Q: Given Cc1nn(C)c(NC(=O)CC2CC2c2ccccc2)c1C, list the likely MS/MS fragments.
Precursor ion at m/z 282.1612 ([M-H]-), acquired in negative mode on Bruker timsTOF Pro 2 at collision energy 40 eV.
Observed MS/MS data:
<msms>
  <Peak mz="77.0402" intensity="78" assignment="C6H5-"/>
  <Peak mz="93.0468" intensity="99" assignment="C5H5N2-"/>
  <Peak mz="103.0561" intensity="221" assignment="C8H7-"/>
  <Peak mz="109.0648" intensity="559"/>
  <Peak mz="109.0770" intensity="197" assignment="C6H9N2-"/>
  <Peak mz="122.0719" intensity="168" assignment="C6H8N3-"/>
  <Peak mz="124.0871" intensity="999" assignment="C6H10N3-"/>
  <Peak mz="129.0708" intensity="187" assignment="C10H9-"/>
  <Peak mz="131.0859" intensity="199" assignment="C10H11-"/>
  <Peak mz="133.0649" intensity="85"/>
  <Peak mz="134.0716" intensity="476" assignment="C7H8N3-"/>
  <Peak mz="136.0876" intensity="431" assignment="C7H10N3-"/>
  <Peak mz="148.0874" intensity="286" assignment="C8H10N3-"/>
  <Peak mz="157.0655" intensity="96" assignment="C11H9O-"/>
  <Peak mz="240.1503" intensity="285" assignment="C15H18N3-"/>
  <Peak mz="282.1606" intensity="83" assignment="C17H20N3O-"/>
</msms>
Ion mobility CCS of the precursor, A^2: 175.9
